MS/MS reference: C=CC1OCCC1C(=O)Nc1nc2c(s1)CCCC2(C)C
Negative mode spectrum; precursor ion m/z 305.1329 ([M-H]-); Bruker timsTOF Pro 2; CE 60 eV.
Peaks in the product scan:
165.066 999
165.049 798 C8H9N2S-
154.069 290 C8H12NS-
180.072 265 C9H12N2S-
289.103 93 C15H17N2O2S-
181.081 76 C9H13N2S-
138.037 73 C7H8NS-
95.050 70 C6H7O-
CCS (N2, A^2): 181.2
